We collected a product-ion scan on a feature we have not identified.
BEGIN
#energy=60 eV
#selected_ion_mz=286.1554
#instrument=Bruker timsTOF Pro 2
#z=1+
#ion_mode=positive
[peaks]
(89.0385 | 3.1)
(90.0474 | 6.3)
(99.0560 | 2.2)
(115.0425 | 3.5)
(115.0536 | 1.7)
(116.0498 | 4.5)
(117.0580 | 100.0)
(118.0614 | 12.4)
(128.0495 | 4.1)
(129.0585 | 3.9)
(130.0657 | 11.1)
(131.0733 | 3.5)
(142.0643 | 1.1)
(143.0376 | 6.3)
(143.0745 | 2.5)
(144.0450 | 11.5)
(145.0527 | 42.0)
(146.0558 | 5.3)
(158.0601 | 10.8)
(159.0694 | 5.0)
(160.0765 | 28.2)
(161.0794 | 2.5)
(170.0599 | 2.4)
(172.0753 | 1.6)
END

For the [M+H]+ case the neutral comes to 286.1554 - 1.0073 = 285.1481 Da.
Only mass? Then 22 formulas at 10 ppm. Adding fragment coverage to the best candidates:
C7H21FN7O2P +1.0 ppm, 76%
C9H19N9S -1.0 ppm, 64%
C16H19N3O2 +1.4 ppm, 97%
C11H20ClN7 +4.4 ppm, 75%
C9H16FN9O +6.8 ppm, 92%
Top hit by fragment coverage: C16H19N3O2 [+1.4 ppm, RDBE 9]
Breaking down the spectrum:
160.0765 C10H10NO+, loss of C6H10N2O
158.0601 C10H8NO+, loss of C6H12N2O
145.0527 C9H7NO+, loss of C7H13N2O
144.0450 C9H6NO+, loss of C7H14N2O
143.0376 C9H5NO+, loss of C7H15N2O
130.0657 C9H8N+, loss of C7H12N2O2
117.0580 C8H7N+, loss of C8H13N2O2
ID: COc1cnc2ccccc2c1C(=O)N1CCC(N)CC1  FORMULA: C16H19N3O2
